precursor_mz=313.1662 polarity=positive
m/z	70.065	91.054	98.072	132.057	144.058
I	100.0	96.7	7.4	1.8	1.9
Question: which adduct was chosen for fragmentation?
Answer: [M+H]+
Question: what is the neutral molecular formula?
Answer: C17H20N4O2
Question: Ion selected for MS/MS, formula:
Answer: C17H21N4O2+
Question: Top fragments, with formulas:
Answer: 98.072 C4H8N3+, 91.054 C7H7+, 70.065 C4H8N+
Question: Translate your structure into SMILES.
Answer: Cc1cc(NC(=O)C2CCCN2C(=O)Cc2ccccc2)[nH]n1
Question: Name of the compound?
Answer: N-(3-methyl-1H-pyrazol-5-yl)-1-(2-phenylacetyl)pyrrolidine-2-carboxamide
Question: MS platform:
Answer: Bruker timsTOF Pro 2
Question: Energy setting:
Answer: 60 eV
Question: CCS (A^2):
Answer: 176.7
